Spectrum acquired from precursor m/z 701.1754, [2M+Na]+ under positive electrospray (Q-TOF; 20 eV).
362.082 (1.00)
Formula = C19H17NO3S
Precursor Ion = C38H34N2NaO6S2+
